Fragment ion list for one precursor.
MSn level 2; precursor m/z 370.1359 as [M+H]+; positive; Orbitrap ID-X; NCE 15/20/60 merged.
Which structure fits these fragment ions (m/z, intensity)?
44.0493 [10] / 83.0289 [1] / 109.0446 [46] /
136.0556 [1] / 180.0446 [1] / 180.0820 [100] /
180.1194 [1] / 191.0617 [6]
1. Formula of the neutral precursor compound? C20H17F2N3O2
2. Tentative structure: O=C(Cc1ccc(F)cc1)NCCOc1ccc(-c2ccc(F)cc2)nn1
